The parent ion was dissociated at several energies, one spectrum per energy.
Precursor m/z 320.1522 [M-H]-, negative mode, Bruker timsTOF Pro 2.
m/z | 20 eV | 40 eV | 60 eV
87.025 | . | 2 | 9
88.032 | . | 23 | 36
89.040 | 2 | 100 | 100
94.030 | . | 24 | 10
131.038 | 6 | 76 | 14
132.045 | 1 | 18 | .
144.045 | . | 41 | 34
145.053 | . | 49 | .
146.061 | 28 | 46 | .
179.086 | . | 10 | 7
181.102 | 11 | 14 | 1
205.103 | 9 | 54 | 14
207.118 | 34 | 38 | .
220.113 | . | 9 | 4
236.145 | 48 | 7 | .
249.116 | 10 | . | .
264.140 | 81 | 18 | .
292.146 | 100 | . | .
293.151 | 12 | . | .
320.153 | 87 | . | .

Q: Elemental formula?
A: C18H19N5O
Q: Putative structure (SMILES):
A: Cc1ccc(CN(C)C(=O)c2ccc(-c3nnn[nH]3)cc2)c(C)c1
Q: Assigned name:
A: N-[(2,4-dimethylphenyl)methyl]-N-methyl-4-(1H-1,2,3,4-tetrazol-5-yl)benzamide
